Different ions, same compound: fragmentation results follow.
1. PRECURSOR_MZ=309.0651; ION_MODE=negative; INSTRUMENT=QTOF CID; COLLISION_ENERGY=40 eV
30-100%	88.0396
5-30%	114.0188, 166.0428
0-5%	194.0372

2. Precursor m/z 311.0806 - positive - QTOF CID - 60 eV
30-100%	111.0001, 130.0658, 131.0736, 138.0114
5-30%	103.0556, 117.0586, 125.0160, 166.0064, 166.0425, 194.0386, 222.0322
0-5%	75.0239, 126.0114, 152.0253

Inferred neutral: 310.0724 from 309.0651 as [M-H]-; 310.0733 from 311.0806 as [M+H]+
Suggest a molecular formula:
C14H15ClN2O4
Give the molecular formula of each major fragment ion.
from the [M+H]+ precursor, 166.0425 C9H9ClN+, 138.0114 C7H5ClN+, 131.0736 C9H9N+, 130.0658 C9H8N+, 111.0001 C6H4Cl+
Elucidated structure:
CC(NC(=O)C1CCN(c2cccc(Cl)c2)C1=O)C(=O)O
Assigned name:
(2S)-2-{[1-(3-chlorophenyl)-2-oxopyrrolidin-3-yl]formamido}propanoic acid
